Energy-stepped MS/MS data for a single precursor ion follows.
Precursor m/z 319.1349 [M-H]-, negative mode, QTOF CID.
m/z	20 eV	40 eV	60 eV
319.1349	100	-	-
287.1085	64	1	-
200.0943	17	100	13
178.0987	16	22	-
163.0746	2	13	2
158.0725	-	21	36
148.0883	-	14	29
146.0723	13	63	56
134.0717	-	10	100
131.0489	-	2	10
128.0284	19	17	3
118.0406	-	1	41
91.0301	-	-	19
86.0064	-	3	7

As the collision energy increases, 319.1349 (C14H19N6OS-) gives way to 134.0717 (C7H8N3-) as the dominant ion.
{"fragments": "287.1085 C13H15N6S-, 178.0987 C9H12N3O-, 158.0725 C9H8N3-, 148.0883 C8H10N3-, 146.0723 C8H8N3-, 134.0717 C7H8N3-, 128.0284 C4H6N3S-, 118.0406 C6H4N3-", "formula": "C14H20N6OS", "smiles": "c1(N2CC(OC)CC2c2nc(C3CC3)n[nH]2)nc(CC)ns1"}
